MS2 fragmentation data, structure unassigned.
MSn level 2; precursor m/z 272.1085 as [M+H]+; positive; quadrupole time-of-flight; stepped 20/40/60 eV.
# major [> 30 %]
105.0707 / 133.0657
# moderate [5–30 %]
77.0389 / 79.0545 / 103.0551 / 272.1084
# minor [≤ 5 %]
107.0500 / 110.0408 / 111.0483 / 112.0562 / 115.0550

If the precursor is [M+H]+, then M = 272.1085 - 1.0073 = 271.1012 Da.
Formula: C16H14FNO2, +1.4 ppm, RDBE 10 (one of 24 candidates at 10 ppm).
Assigned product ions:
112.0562 C6H7FN+, loss of C10H8O2
110.0408 C6H5FN+, loss of C10H10O2
79.0545 C6H7+, loss of C10H8FNO2
77.0389 C6H5+, loss of C10H10FNO2; phenyl
The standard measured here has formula C16H14FNO2 and structure O=C(Nc1ccc(F)cc1)C1CCOc2ccccc21.
